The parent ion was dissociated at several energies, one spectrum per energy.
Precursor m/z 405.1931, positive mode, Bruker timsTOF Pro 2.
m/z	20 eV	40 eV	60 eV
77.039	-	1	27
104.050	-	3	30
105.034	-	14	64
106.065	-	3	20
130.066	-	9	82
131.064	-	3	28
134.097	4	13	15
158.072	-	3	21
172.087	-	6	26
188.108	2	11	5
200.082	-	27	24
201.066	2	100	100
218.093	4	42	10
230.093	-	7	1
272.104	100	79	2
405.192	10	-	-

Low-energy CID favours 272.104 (C14H14N3O3+), whereas high-energy CID favours 201.066 (C11H9N2O2+).
ADDUCT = [M+H]+
FORMULA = C23H24N4O3
SMILES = O=C(CCc1nnc(-c2ccccc2)o1)NCCC(=O)N1CCCc2ccccc21
